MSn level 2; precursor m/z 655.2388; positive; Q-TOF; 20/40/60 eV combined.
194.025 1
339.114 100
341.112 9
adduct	[2M+Na]+
formula	C17H20N2O2S
fragments	339.114 C17H20N2NaO2S+
rdbe	9
smiles	CC(C)c1nc(C(=O)N2CCc3ccccc3C2CO)cs1
name	{2-[2-(propan-2-yl)-1,3-thiazole-4-carbonyl]-1,2,3,4-tetrahydroisoquinolin-1-yl}methanol
